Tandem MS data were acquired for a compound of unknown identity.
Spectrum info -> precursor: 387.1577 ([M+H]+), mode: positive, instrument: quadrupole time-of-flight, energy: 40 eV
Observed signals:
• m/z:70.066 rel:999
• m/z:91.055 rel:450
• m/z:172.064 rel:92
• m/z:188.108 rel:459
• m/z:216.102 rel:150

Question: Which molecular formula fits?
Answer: C20H23ClN4O2
Question: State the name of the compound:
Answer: 1-{2-[3-(4-chloro-1H-pyrazol-1-yl)pyrrolidine-1-carbonyl]pyrrolidin-1-yl}-2-phenylethan-1-one
Question: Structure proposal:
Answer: O=C(C1CCCN1C(=O)Cc1ccccc1)N1CCC(n2cc(Cl)cn2)C1
